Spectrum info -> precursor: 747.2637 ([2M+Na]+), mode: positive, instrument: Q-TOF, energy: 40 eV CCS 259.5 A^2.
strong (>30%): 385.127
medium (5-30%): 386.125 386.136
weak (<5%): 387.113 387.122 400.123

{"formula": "C20H18N4O3", "fragments": "385.127 C20H18N4NaO3+"}
